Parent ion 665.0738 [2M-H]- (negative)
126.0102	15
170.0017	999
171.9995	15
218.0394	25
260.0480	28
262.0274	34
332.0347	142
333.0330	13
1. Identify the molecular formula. C16H12ClNO5
2. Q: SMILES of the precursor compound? O=C(O)c1cc(Cl)cc(NC(=O)C2COc3ccccc3O2)c1
3. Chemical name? 3-chloro-5-(2,3-dihydro-1,4-benzodioxine-2-amido)benzoic acid
4. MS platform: Bruker timsTOF Pro 2
5. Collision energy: 40 eV
6. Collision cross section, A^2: 253.2
